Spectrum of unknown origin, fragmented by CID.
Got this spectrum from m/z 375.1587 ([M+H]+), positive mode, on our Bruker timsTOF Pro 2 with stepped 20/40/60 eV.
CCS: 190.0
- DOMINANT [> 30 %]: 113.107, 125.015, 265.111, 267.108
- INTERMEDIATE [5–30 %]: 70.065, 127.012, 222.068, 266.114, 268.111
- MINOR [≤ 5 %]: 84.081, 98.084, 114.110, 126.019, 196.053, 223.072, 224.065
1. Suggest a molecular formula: C19H23ClN4O2
2. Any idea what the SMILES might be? CC(c1nc(C2CC2)no1)N1CCN(C(=O)Cc2ccccc2Cl)CC1
